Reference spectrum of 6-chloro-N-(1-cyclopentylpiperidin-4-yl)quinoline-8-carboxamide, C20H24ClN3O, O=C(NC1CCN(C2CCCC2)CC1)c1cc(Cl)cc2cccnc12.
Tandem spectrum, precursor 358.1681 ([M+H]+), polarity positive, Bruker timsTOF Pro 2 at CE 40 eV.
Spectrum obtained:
152.144 / 100 C10H18N+
190.006 / 41 C10H5ClNO+
84.081 / 22 C5H10N+
189.022 / 14 C10H6ClN2+
358.168 / 13 C20H25ClN3O+
273.079 / 6 C15H14ClN2O+
150.128 / 5 C10H16N+
207.033 / 4 C10H8ClN2O+
290.106 / 2 C15H17ClN3O+
Collision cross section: 187.0
